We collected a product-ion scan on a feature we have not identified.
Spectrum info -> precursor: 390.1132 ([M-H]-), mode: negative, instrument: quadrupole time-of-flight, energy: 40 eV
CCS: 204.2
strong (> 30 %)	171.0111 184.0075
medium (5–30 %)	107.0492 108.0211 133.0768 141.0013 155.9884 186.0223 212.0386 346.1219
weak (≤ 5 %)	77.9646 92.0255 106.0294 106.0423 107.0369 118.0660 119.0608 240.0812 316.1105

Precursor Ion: C18H20N3O5S-
Neutral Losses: CO2 (carbon dioxide) to 346.1219
Formula: C18H21N3O5S
Groups: carboxylic acid, methoxy, tertiary amine, sulfonamide, benzene ring, pyridine, piperazine
Smiles: N1(S(=O)(=O)c2ccc(OC)cc2)CCN(Cc2ncccc2C(=O)O)CC1
